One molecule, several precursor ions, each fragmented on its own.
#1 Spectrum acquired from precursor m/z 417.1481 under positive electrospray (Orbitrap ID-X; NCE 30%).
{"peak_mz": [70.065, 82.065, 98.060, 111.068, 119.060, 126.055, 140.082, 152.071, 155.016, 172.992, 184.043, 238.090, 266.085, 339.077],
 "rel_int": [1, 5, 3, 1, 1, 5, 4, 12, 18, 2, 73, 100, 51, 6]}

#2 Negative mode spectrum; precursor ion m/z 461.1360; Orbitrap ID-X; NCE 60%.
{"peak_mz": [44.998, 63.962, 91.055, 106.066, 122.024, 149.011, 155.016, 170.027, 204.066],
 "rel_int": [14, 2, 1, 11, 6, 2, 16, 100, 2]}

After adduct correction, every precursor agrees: 416.1408 from 417.1481 as [M+H]+; 416.1378 from 461.1360 as [M+HCOO]-.
1. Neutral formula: C21H24N2O5S
2. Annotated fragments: from the [M+HCOO]- precursor, 170.027 C7H8NO2S-, 155.016 C7H7O2S-, 122.024 C6H4NO2-, 106.066 C7H8N-
3. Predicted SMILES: Cc1ccc(S(=O)(=O)N2CCC(C(=O)Nc3ccc4c(c3)OCCO4)CC2)cc1
